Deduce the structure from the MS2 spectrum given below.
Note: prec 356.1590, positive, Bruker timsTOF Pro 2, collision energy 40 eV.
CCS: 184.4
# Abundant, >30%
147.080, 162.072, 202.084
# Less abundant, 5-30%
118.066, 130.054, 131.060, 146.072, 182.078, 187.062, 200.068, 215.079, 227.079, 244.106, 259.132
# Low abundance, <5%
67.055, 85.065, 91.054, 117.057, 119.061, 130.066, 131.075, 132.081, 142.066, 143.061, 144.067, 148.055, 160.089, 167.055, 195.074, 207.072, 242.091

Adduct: [M+H]+
Precursor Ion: C17H21F3N3O2+
Formula: C17H20F3N3O2
Smiles: C(Nc1ccccc1CCC(F)(F)F)c1noc(C2CCOCC2)n1
Name: N-{[5-(oxan-4-yl)-1,2,4-oxadiazol-3-yl]methyl}-2-(3,3,3-trifluoropropyl)aniline
